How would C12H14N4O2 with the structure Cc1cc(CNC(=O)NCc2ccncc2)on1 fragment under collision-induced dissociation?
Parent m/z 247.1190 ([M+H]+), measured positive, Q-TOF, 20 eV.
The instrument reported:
intense [30-100%]: 135.056 [C7H7N2O+] 247.120 [C12H15N4O2+]. moderate [5-30%]: 96.045 [C5H6NO+] 107.061 [C6H7N2+] 113.071 [C5H9N2O+]. faint [0-5%]: 109.076 [C6H9N2+] 134.048 [C7H6N2O+] 139.051 [C6H7N2O2+] 151.075 206.093.
